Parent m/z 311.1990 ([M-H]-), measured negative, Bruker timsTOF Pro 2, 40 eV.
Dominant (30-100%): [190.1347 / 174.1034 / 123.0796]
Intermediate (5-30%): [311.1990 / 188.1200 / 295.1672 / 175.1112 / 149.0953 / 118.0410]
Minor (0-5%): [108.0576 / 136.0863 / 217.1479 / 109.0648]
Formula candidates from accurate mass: C17H24N6 (+0.1 ppm), C10H29N6O3P (+7.7 ppm), C17H29FN2S (+8.7 ppm); 17 CHNOPSFCl formulas within 10 ppm. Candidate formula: C17H24N6. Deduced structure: C1(C2CC2)CN(c2nccnc2C)CC1c1nc(C(C)C)n[nH]1.
